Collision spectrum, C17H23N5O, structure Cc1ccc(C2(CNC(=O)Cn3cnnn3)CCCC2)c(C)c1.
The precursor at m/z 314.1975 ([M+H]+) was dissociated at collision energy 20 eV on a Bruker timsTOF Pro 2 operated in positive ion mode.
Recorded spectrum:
72.057   4
81.071   7
100.051   39
119.086   100
152.119   4
180.114   6
187.149   3
258.197   2
314.198   3
